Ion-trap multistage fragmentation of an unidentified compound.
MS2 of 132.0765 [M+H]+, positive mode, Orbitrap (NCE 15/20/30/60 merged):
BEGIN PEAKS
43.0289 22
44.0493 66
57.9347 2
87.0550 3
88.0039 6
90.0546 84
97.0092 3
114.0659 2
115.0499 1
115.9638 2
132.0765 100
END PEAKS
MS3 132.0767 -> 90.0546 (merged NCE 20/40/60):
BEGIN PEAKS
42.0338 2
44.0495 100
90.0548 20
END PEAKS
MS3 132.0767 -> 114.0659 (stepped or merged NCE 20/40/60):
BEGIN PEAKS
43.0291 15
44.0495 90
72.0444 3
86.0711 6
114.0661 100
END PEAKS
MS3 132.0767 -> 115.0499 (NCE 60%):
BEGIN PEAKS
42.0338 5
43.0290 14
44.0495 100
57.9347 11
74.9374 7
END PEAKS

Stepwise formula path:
C4H10N3O2+ -(CH2N2)-> C3H8NO2+
C4H10N3O2+ -(H2O)-> C4H8N3O+
C4H10N3O2+ -(H3N)-> C4H7N2O2+
- Composition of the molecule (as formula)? C4H9N3O2
- Resolved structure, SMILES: CN(CC(=O)O)C(=N)N
- Compound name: creatine
- Found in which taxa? Homo sapiens, Mus musculus
